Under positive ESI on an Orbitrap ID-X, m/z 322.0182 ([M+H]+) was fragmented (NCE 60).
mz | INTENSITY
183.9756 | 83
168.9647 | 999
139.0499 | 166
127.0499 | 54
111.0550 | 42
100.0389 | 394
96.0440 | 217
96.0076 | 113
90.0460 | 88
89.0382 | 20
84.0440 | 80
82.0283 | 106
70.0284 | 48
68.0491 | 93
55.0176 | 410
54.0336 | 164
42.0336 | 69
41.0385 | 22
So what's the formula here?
C13H12BrN3O2
Substructures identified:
amide, methoxy, benzene ring, pyrimidine, aryl bromide
Q: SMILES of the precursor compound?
COc1ncc(C(=O)NCc2cccc(Br)c2)cn1
Structure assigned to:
N-[(3-BROMOPHENYL)METHYL]-2-METHOXYPYRIMIDINE-5-CARBOXAMIDE
